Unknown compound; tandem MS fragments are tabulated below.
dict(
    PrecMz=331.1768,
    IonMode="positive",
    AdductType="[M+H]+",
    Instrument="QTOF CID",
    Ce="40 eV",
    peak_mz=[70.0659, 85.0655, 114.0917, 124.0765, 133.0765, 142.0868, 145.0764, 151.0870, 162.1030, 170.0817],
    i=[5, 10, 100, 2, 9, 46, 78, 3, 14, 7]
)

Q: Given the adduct [M+H]+, what is the neutral mass? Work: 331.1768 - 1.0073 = 330.1695 Da.
Taking C17H22N4O3 from the 41 candidates at 10 ppm (+1.0 ppm error, RDBE 9).
So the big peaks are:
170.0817 C8H12NO3+, loss of C9H11N3
162.1030 C9H12N3+, loss of C8H11NO3
145.0764 C9H9N2+, loss of C8H14N2O3
142.0868 C7H12NO2+, loss of C10H11N3O
133.0765 C8H9N2+, loss of C9H14N2O3
114.0917 C6H12NO+, loss of C11H11N3O2
85.0655 C5H9O+, loss of C12H14N4O2
These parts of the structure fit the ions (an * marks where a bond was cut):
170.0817 *C(=O)CN1CCCCC(O)C1=O
162.1030 *NCCc1nc2ccccc2[nH]1
145.0764 *CCc1nc2ccccc2[nH]1
142.0868 *CN1CCCCC(O)C1=O
With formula C17H22N4O3, the structure that explains the spectrum is C(C(=O)NCCc1nc2ccccc2[nH]1)N1CCCCC(O)C1=O.
